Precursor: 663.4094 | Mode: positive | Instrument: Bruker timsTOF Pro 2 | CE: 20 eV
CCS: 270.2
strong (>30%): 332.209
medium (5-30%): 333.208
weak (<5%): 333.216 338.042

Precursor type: [2M+H]+
Elemental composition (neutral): C17H25N5O2
Can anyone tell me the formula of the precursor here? C34H51N10O4+
